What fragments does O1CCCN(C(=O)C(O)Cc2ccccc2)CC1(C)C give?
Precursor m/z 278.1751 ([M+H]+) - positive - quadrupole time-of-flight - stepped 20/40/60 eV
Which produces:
**abundant, above 30% of base peak** 278.1757 [C16H24NO3+]	130.1231 [C7H16NO+]	103.0544 [C8H7+]
**less abundant, 5-30%** 260.1653 [C16H22NO2+]	121.0652 [C8H9O+]	112.1122 [C7H14N+]	91.0545 [C7H7+]	86.0970 [C5H12N+]	84.0812 [C5H10N+]	77.0394 [C6H5+]
**low abundance, below 5%** 232.1700 [C15H22NO+]	206.1184 [C12H16NO2+]	131.0492 [C9H7O+]	117.0705 [C9H9+]	105.0702 [C8H9+]	79.0551 [C6H7+]
Collision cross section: 163.9
